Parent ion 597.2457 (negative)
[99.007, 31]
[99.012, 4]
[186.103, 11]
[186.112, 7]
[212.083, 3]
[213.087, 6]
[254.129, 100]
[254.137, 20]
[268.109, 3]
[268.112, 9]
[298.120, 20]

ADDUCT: [2M-H]-
NEUTRAL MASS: 299.1270
FORMULA: C16H17N3O3
RDBE: 10
SMILES: Cc1cc(C)n(-c2cccc(N3CC(C(=O)O)CC3=O)c2)n1
INSTRUMENT: Bruker timsTOF Pro 2
COLLISION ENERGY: 60 eV
CCS: 242.7
